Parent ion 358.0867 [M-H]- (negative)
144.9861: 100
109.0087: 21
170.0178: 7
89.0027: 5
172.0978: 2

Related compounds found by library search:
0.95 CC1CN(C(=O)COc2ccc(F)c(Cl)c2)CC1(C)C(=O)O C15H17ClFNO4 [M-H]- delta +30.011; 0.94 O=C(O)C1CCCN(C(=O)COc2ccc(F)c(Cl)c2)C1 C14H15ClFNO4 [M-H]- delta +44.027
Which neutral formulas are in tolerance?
C15H19F2N3OS2 (+0.6 ppm), C16H19ClFNO5 (+1.1 ppm), C15H19FNO6P (+1.6 ppm), C18H10FN7O (+2.5 ppm), C9H15F6N3O5 (+6.6 ppm); 102 CHNOPSFCl formulas within 10 ppm
Elemental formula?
C16H19ClFNO5
Label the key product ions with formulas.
170.0178 C8H6ClFN-; 144.9861 C6H3ClFO-; 89.0027 C6HO-
Loss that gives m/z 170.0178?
C8H12O5
Top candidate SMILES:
O=C(O)CCN(C(=O)COc1ccc(F)c(Cl)c1)C1CCOCC1
Instrument:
Bruker timsTOF Pro 2
Energy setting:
60 eV
CCS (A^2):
193.2
